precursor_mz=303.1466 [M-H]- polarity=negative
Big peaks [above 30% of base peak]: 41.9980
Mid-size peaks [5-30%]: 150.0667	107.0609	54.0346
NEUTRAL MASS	304.1535
CANDIDATE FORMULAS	C7H22ClFN8O2 (+0.2 ppm), C15H20N4O3 (+1.1 ppm), C15H28O2S2 (+2.6 ppm), C10H21ClN8O (+3.9 ppm), C13H25N2O4P (-4.3 ppm); 12 CHNOPSFCl formulas within 5 ppm
FORMULA	C15H20N4O3
FRAGMENTS	150.0667 C7H8N3O-, 107.0609 C6H7N2-, 54.0346 C3H4N-, 41.9980 CNO-
DIAGNOSTIC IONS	41.9980 = cyanate
SMILES	C(=O)(NCc1c(C)noc1C)c1n[nH]c2c1CC(C)OC2C
INSTRUMENT	Orbitrap ID-X
COLLISION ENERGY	60% (normalized)
